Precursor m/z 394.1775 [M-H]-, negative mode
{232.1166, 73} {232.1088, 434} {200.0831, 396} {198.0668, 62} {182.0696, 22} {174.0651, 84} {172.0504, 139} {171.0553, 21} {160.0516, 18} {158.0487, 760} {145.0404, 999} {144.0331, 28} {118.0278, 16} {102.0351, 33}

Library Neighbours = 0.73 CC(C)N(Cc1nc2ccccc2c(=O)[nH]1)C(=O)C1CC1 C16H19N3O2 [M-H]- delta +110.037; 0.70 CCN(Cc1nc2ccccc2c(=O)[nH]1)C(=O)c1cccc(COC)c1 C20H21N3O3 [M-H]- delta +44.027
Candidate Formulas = C22H25N3O4 (+0.7 ppm), C16H26N7O3P (+3.3 ppm), C17H31FNO6P (-6.4 ppm); 82 CHNOPSFCl formulas within 10 ppm
Formula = C22H25N3O4
Fragments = 232.1088 C12H14N3O2-, 200.0831 C11H10N3O-, 198.0668 C11H8N3O-, 172.0504 C9H6N3O-, 158.0487 C9H6N2O-, 145.0404 C8H5N2O-
Smiles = COCCN(Cc1nc2ccccc2c(=O)[nH]1)C(=O)Cc1cc(C)ccc1OC
Name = 2-(2-methoxy-5-methylphenyl)-N-(2-methoxyethyl)-N-[(4-oxo-3,4-dihydroquinazolin-2-yl)methyl]acetamide
Instrument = Bruker timsTOF Pro 2
Collision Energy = 60 eV
Ccs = 192.9
